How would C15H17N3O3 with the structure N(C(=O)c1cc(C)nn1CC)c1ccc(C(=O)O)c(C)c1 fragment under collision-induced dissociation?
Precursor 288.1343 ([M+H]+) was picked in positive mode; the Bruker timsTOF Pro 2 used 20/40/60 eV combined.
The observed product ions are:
Product m/z	288.135	242.093	134.060	111.092	109.040	106.065	83.060	79.054	77.039
abundance	731	67	273	63	1000	46	40	24	38
